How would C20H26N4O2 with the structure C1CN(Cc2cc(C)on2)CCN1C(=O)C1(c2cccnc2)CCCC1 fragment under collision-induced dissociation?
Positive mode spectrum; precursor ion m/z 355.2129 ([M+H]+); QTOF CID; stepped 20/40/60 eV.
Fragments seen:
over 30%: m/z 92.050, 146.097, 272.176, 355.213
5 to 30%: m/z 99.092, 117.058, 118.065
up to 5%: m/z 131.073, 144.081, 182.129, 217.134, 312.171
Ion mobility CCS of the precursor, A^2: 181.3
